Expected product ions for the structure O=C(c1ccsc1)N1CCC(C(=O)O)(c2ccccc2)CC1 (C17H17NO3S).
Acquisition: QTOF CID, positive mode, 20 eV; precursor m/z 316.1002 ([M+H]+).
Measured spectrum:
316.1005 100 (C17H18NO3S+)
270.0951 86 (C16H16NOS+)
110.9907 76 (C5H3OS+)
160.1131 31 (C11H14N+)
140.0182 4 (C6H6NOS+)
188.1075 3 (C12H14NO+)
Collision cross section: 173.4
